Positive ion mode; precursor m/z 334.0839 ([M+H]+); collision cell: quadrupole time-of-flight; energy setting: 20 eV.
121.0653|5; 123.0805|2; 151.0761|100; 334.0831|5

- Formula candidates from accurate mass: C13H14F3N3O2S (+2.2 ppm), C11H11N9O2S (+2.9 ppm), C10H12F5N3O4 (+5.5 ppm), C10H21ClFN3O2S2 (+5.6 ppm); 81 CHNOPSFCl formulas within 10 ppm
- Anyone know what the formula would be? C13H14F3N3O2S
- Which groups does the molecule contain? methoxy; benzene ring; trifluoromethyl
- Proposed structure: c1cc(OC)c(CNc2nnc(CC(F)(F)F)s2)cc1OC
- Identify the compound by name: N-[(2,5-dimethoxyphenyl)methyl]-5-(2,2,2-trifluoroethyl)-1,3,4-thiadiazol-2-amine
